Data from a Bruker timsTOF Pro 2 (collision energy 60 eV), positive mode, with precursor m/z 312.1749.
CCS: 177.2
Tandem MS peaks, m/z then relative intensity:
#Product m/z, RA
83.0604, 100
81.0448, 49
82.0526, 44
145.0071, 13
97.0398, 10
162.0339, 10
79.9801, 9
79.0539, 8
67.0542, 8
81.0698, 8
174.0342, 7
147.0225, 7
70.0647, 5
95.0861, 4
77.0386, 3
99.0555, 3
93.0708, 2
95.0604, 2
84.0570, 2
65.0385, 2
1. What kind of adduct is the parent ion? [M+H]+
2. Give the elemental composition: C15H25N3O2S
3. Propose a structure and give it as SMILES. Cn1nccc1S(=O)(=O)N1CCCC1CC1CCCCC1
